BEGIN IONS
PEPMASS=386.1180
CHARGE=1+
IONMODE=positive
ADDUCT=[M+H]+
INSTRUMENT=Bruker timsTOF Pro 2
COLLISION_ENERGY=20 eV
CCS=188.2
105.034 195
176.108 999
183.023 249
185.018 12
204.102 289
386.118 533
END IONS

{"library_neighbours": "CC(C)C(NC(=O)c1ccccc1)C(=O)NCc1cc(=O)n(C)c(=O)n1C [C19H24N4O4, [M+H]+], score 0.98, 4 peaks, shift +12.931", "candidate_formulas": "C19H16F5NO2 (+1.6 ppm), C11H21ClFN7O3S (+2.1 ppm), C19H19N3O4S (+2.8 ppm), C12H22ClFN5O4P (+6.6 ppm); 132 CHNOPSFCl formulas within 10 ppm", "formula": "C19H19N3O4S", "smiles": "CC(C)C(NC(=O)c1ccccc1)C(=O)OCc1cc(=O)n2ccsc2n1"}
